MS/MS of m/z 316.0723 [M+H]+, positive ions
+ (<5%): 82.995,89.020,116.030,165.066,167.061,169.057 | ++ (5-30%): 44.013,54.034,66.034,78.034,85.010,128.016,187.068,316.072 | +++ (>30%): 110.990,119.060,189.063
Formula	C13H12F3N3OS
Fragments	189.063 C8H8F3N2+, 119.060 C7H7N2+, 110.990 C5H3OS+
Smiles	c1cscc1C(=O)NCCc1nc(C)cc(C(F)(F)F)n1
Instrument	Orbitrap ID-X, MSn scans merged into one pseudo-MS2
Collision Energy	merged NCE 20/30/40/60
